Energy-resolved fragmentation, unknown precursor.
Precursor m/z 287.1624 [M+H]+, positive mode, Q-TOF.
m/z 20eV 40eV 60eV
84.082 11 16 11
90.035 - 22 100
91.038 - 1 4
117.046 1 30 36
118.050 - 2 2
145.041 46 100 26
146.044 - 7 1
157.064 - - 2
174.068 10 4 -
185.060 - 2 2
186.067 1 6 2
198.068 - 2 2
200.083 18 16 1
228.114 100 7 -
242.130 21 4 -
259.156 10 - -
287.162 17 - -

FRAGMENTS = 90.035 C6H4N+, 84.082 C5H10N+
FORMULA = C14H18N6O
SMILES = CNC1CCCN(C(=O)c2ccccc2-n2cnnn2)C1
